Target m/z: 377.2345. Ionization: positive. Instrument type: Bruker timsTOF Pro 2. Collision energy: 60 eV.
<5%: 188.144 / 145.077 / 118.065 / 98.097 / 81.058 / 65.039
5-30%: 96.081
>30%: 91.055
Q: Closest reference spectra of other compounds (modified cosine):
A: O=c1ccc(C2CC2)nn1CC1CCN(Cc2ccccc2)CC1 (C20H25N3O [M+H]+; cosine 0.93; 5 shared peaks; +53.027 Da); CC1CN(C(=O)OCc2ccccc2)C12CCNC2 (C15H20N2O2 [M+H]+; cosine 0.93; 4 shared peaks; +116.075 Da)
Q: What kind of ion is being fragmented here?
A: [M+H]+
Q: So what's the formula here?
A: C23H28N4O
Q: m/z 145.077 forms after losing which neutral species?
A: C14H20N2O
Q: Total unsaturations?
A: 12
Q: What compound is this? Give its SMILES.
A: CC1(C(=O)NCCc2ccc3cn[nH]c3c2)CCN(Cc2ccccc2)CC1
